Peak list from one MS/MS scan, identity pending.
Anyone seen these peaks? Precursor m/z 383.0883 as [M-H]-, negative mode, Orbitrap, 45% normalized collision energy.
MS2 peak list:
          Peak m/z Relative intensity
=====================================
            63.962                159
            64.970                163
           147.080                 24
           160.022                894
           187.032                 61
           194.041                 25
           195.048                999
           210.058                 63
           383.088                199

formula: C20H20N2O2S2
smiles: O=S(=O)(NCc1cccnc1-c1cccs1)c1ccc2c(c1)CCCC2
